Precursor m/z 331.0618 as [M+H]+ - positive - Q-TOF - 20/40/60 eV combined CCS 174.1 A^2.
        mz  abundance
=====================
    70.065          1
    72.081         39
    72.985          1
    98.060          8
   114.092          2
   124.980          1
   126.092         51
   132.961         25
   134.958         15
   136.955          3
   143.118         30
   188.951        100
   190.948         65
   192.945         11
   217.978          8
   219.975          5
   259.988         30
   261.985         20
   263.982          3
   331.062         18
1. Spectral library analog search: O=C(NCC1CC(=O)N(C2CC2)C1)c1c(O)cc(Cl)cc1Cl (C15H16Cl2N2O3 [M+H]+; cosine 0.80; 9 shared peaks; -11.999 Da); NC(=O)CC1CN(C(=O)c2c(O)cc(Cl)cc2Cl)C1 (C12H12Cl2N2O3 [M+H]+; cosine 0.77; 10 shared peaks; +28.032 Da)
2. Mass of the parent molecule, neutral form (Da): 330.0538
3. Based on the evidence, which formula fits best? C14H16Cl2N2O3
4. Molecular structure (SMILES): O=C(NCCC(=O)N1CCCC1)c1ccc(Cl)c(Cl)c1O
5. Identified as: 3,4-dichloro-2-hydroxy-N-[3-oxo-3-(pyrrolidin-1-yl)propyl]benzamide
